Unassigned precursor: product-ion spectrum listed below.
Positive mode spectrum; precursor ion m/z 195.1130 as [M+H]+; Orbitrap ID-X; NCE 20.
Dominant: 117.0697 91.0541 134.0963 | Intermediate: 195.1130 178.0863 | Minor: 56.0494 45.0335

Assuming [M+H]+, subtracting the adduct gives 195.1130 - 1.0073 = 194.1057 Da for the neutral.
5 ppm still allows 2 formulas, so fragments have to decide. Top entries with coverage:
C10H14N2O2 +1.0 ppm, 100%
C7H15FN2O3 -4.9 ppm, 1%
The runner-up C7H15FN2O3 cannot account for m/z 117.0697, which C10H14N2O2 explains as C9H9+.
Selected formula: C10H14N2O2 (error +1.0 ppm, RDBE 5).
Assigned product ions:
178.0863 C10H12NO2+, loss of ammonia (H3N)
134.0963 C9H12N+, loss of CH3NO2
117.0697 C9H9+, loss of CH6N2O2
91.0541 C7H7+, loss of C3H8N2O2; benzyl/tropylium
Matched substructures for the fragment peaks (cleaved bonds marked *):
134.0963 *CC(N)Cc1ccccc1
117.0697 *CC(*)Cc1ccccc1
91.0541 *Cc1ccccc1
Conclusion: Solriamfetol, C10H14N2O2, NC(=O)OCC(N)Cc1ccccc1.
